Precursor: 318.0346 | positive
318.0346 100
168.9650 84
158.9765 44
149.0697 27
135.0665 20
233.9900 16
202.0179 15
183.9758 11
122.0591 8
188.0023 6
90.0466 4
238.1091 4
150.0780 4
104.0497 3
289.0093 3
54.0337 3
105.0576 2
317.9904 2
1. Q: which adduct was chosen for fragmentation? [M+H]+
2. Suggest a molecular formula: C13H12BrN5
3. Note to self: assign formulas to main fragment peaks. 168.9650 C7H6Br+; 149.0697 C6H7N5+; 135.0665 C6H7N4+
4. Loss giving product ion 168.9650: C6H7N5
5. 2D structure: Cc1nnc2ccc(NCc3ccc(Br)cc3)nn12
6. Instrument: Orbitrap ID-X
7. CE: merged NCE 20/45/60
